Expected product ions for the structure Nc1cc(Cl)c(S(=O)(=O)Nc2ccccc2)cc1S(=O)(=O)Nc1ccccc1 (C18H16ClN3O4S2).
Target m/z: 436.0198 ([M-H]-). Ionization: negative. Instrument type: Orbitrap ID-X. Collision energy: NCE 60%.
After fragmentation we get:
mz: [88.018,91.042,92.050,155.984,156.011,180.068,244.029,280.006]
intensity: [0.22,0.11,1.00,0.10,0.34,0.22,0.13,0.33]
